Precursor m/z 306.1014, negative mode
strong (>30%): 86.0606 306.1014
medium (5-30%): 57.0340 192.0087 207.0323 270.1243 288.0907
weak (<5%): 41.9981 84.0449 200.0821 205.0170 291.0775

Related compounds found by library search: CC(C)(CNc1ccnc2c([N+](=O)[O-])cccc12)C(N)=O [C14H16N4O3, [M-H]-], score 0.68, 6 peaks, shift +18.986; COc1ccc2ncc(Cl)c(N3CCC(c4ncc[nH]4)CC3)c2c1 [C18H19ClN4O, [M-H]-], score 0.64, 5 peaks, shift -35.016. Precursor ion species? [M-H]-. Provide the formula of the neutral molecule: C15H18ClN3O2. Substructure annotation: amide; methoxy; benzene ring; pyridine; aryl chloride. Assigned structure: COc1ccc2ncc(Cl)c(NCC(C)(C)C(N)=O)c2c1. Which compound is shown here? 3-[(3-chloro-6-methoxyquinolin-4-yl)amino]-2,2-dimethylpropanamide. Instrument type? Orbitrap ID-X. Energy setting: NCE 20/30/60 merged.
